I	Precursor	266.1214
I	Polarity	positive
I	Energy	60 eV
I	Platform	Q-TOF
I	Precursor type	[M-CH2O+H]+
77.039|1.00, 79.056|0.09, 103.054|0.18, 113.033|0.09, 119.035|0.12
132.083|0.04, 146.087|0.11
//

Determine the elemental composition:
C15H21NO3S
List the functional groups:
sulfonamide; benzene ring
Structure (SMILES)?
CCc1cccc(S(=O)(=O)NC2CC23CCOCC3)c1
What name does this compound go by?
3-ethyl-N-{6-oxaspiro[2.5]octan-1-yl}benzene-1-sulfonamide
